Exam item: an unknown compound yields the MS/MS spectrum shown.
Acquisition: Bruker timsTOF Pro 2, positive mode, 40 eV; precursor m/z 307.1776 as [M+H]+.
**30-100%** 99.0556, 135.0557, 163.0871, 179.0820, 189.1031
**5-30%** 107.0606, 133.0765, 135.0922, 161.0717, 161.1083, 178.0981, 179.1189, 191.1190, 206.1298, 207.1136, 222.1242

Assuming [M+H]+, subtracting the adduct gives 307.1776 - 1.0073 = 306.1703 Da for the neutral.
17 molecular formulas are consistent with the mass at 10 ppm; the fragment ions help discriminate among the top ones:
C15H22N4O3 +3.7 ppm, 100%
C10H23ClN8O +6.5 ppm, 50%
C9H23N8O2P +7.1 ppm, 41%
C20H22N2O -9.4 ppm, 70%
Alternative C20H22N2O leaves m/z 179.0820 unexplained; C15H22N4O3 annotates it as C9H11N2O2+.
Fragment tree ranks C15H22N4O3 first (+3.7 ppm, RDBE 7).
Consistent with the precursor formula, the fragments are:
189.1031 C11H13N2O+, loss of C4H10N2O2
179.0820 C9H11N2O2+, loss of C6H12N2O
163.0871 C9H11N2O+, loss of C6H12N2O2
161.0717 C9H9N2O+, loss of C6H14N2O2
135.0922 C8H11N2+, loss of C7H12N2O3
135.0557 C7H7N2O+, loss of C8H16N2O2
99.0556 C4H7N2O+, loss of C11H16N2O2
Cleaved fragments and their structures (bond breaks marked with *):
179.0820 *C(=O)c1c2c(nn1*)C(C)OC(C)C2
99.0556 *N1CCNC(=O)C1
The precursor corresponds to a C15H22N4O3 species with structure CCn1nc2c(c1C(=O)N1CCNC(=O)C1)CC(C)OC2C.
